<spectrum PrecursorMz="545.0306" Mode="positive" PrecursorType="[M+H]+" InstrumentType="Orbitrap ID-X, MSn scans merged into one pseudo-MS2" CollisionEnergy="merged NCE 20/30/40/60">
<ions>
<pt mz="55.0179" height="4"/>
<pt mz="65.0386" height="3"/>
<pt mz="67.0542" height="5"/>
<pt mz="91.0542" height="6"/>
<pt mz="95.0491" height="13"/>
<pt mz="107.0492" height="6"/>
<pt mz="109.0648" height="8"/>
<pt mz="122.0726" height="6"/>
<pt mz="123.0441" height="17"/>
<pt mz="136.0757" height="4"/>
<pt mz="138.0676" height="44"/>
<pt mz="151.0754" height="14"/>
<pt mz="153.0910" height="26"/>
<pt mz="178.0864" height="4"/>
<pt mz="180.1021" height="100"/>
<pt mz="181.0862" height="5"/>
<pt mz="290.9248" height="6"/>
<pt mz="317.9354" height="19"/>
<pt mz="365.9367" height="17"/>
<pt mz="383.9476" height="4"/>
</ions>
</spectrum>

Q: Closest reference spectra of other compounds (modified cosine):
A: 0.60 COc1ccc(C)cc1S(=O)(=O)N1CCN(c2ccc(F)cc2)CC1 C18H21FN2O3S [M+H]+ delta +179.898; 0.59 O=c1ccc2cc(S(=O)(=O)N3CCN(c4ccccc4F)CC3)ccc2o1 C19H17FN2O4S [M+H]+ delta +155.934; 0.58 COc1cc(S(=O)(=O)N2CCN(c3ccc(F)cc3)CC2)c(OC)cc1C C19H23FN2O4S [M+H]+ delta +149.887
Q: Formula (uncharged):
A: C23H17Cl2F3N2O4S
Q: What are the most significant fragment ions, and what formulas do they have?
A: 365.9367 C13H5Cl2F3NO2S+; 317.9354 C12H4Cl2F2NOS+; 180.1021 C10H14NO2+; 153.0910 C9H13O2+; 123.0441 C7H7O2+
Q: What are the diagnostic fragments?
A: 107.0492 = hydroxybenzyl; 91.0542 = benzyl/tropylium
Q: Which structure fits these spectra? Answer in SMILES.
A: COc1cc2c(cc1OC)CN(C(=O)c1c(Sc3c(Cl)cccc3Cl)cc(C(F)(F)F)[nH]c1=O)C2
